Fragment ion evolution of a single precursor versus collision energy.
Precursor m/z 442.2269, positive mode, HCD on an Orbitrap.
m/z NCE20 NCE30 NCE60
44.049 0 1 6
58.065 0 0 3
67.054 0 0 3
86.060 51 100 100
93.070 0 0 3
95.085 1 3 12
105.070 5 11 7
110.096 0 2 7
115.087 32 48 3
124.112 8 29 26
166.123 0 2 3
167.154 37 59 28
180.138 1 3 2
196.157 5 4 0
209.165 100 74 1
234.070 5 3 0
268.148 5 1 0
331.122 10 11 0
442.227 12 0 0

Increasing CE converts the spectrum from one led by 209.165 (C12H21N2O+) to one led by 86.060 (C4H8NO+).
{"adduct": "[M+H]+", "fragments": "331.122 C16H19N4O2S+; 209.165 C12H21N2O+; 167.154 C10H19N2+; 124.112 C8H14N+; 115.087 C5H11N2O+; 105.070 C8H9+; 95.085 C7H11+; 86.060 C4H8NO+", "formula": "C23H31N5O2S", "smiles": "CC(=O)N1CCN(Cc2nnc(C(=O)NCc3ccc(C)cc3)s2)CC12CCCCC2"}
